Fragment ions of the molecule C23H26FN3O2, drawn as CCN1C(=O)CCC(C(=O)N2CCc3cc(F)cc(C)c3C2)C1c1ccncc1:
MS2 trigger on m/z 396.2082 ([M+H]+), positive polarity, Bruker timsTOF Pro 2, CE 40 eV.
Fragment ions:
strong (>30%): 175.0874 203.1189
medium (5-30%): 80.0505 106.0657 [C7H8N+] 166.1032 [C10H13FN+] 174.0744 192.0828 [C11H11FNO+] 396.2095 [C23H27FN3O2+]
weak (<5%): 130.0661 134.0609 135.0925 136.0999 [C8H12N2+] 149.0772 [C10H10F+] 164.0876 [C10H11FN+] 175.1245
